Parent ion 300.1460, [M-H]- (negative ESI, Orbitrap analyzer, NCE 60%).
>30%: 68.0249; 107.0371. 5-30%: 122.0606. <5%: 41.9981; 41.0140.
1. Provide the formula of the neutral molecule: C15H19N5O2
2. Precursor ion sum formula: C15H18N5O2-
3. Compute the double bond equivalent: 9
4. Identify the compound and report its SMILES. COc1cccc(NC(=O)N2CCCC2Cn2cncn2)c1
